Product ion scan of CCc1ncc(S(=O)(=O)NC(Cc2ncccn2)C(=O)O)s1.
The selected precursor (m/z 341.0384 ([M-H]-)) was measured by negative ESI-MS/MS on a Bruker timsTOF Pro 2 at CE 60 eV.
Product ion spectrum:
msms <- data.frame(mz = c(190.9951, 112.0214, 77.9662),
  intensity = c(5, 5, 100))
